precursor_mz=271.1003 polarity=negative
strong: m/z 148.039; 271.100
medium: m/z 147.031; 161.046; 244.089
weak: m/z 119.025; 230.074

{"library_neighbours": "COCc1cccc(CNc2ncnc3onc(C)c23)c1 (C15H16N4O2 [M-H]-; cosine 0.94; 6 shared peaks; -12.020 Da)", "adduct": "[M-H]-", "neutral_mass": "272.1073", "candidate_formulas": "C14H13FN4O (+0.9 ppm), C11H14F2N4O2 (-3.3 ppm), C9H16N6O2S (+7.5 ppm), C8H18ClFN4O3 (+8.9 ppm); 28 CHNOPSFCl formulas within 10 ppm", "formula": "C14H13FN4O", "rdbe": "10", "name": "N-[(4-fluoro-3-methylphenyl)methyl]-3-methyl-[1,2]oxazolo[5,4-d]pyrimidin-4-amine", "smiles": "Cc1cc(CNc2ncnc3onc(C)c23)ccc1F", "instrument": "Bruker timsTOF Pro 2", "collision_energy": "20/40/60 eV combined", "ccs": "163.4"}
